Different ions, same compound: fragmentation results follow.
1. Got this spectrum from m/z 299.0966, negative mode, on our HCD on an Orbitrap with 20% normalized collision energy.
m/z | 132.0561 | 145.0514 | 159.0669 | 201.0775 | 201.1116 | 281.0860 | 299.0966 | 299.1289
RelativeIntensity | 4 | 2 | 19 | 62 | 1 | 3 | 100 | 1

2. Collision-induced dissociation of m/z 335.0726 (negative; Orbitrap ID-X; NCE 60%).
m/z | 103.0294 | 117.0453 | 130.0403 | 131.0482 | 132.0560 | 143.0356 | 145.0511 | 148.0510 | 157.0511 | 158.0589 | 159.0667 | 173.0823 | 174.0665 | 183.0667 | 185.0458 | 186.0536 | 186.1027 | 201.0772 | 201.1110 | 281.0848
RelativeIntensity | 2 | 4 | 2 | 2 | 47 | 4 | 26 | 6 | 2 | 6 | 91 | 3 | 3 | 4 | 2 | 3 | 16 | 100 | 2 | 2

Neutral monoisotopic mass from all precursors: 300.1039 from 299.0966 as [M-H]-, 300.1032 from 335.0726 as [M+Cl]-.
Formula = C15H16N4OS
Fragments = from the [M-H]- precursor, 201.0775 C10H9N4O-; 159.0669 C8H7N4-; 132.0561 C7H6N3-
Smiles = n1cnc2cnccc2c1NCC(C)(O)Cc1ccsc1
